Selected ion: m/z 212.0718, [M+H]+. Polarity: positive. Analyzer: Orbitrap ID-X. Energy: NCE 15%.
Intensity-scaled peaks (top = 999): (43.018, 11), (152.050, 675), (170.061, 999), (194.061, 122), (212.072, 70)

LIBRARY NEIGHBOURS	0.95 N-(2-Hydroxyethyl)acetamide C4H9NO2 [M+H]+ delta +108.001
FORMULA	C10H10FNO3
PRECURSOR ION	C10H11FNO3+
FRAGMENTS	194.061 C10H9FNO2+; 170.061 C8H9FNO2+; 152.050 C8H7FNO+
NEUTRAL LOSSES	H2O (water) to 194.061; C2H2O (ketene) to 170.061
SMILES	c1cc(F)c(N(C)C(C)=O)c(C(=O)O)c1
